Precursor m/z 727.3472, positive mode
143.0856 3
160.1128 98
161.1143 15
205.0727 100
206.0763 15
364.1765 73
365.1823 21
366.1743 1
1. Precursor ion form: [2M+H]+
2. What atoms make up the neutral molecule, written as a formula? C20H21N5O2
3. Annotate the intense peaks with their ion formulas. 364.1765 C20H22N5O2+; 205.0727 C9H9N4O2+; 160.1128 C11H14N+
4. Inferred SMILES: Cn1ncc2c(=O)[nH]c(CCC(=O)N3CC4CC4(c4ccccc4)C3)nc21
5. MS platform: Bruker timsTOF Pro 2
6. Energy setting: 40 eV
7. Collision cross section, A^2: 270.2
